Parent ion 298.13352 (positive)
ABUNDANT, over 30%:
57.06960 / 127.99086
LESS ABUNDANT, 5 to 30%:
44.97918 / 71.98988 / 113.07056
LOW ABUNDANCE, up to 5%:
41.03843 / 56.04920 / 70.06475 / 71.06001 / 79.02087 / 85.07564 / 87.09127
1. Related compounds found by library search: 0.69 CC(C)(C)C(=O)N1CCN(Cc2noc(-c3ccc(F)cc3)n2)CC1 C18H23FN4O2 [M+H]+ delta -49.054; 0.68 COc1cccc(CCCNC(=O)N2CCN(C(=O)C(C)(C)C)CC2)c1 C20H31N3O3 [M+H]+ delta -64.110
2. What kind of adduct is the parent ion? [M+H]+
3. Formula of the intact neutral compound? C12H19N5O2S
4. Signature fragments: 57.06960 = butyl cation
5. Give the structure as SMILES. CC(C)(C)C(=O)N1CCN(C(=O)Nc2cnns2)CC1
6. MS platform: Orbitrap ID-X
7. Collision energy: NCE 60%
